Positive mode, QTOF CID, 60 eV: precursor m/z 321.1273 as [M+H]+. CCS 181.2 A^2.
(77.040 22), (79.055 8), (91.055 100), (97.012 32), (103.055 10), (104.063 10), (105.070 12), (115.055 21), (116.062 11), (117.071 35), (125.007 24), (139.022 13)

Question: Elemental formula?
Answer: C16H20N2O3S
Question: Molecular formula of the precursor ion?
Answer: C16H21N2O3S+
Question: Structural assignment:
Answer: Cc1nonc1CS(=O)(=O)c1ccc(C2CCCCC2)cc1
Question: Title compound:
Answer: 3-[(4-cyclohexylbenzenesulfonyl)methyl]-4-methyl-1,2,5-oxadiazole
